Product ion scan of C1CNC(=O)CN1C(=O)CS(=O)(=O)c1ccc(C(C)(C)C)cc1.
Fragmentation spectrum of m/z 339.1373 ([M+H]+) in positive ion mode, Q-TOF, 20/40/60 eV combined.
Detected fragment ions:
mz,intensity
339.138,999
311.143,482
282.116,396
197.064,104
181.069,136
133.102,199
105.071,114
101.072,370
Ion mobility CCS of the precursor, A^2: 183.5
